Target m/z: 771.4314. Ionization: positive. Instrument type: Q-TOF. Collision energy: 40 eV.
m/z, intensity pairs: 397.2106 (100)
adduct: [2M+Na]+
formula: C21H30N2O4
rdbe: 8
